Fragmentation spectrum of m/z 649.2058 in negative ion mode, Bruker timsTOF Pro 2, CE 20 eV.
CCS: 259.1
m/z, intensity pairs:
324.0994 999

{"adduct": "[2M-H]-", "formula": "C17H15N3O4"}
